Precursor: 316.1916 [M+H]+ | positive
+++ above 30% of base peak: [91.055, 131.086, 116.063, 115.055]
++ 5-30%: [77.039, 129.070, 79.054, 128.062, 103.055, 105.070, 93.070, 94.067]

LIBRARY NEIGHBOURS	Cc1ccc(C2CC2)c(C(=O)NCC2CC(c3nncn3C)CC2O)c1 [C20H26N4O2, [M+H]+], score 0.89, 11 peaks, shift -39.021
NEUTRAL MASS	315.1834
CANDIDATE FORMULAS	C19H25NO3 (+2.8 ppm), C14H25F4NO2 (+6.9 ppm), C12H22FN7O2 (+7.7 ppm), C16H29NO3S (-7.9 ppm); 17 CHNOPSFCl formulas within 10 ppm
FORMULA	C19H25NO3
PRECURSOR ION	C19H26NO3+
FRAGMENTS	131.086 C10H11+, 116.063 C9H8+, 115.055 C9H7+, 91.055 C7H7+, 77.039 C6H5+
RDBE	8
SMILES	O=C(Cc1cccc(C2CC2)c1)NC1CC(O)C12CCOCC2
INSTRUMENT	Bruker timsTOF Pro 2
COLLISION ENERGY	60 eV
CCS	176.6
